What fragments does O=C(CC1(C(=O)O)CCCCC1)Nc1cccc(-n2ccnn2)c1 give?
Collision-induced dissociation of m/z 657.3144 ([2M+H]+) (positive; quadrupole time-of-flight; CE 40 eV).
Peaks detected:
data = [(161.082,8,"C8H9N4+"),(255.149,4),(283.157,33,"C16H19N4O+"),(311.151,37,"C17H19N4O2+"),(329.162,100,"C17H21N4O3+")]
CCS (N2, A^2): 248.9
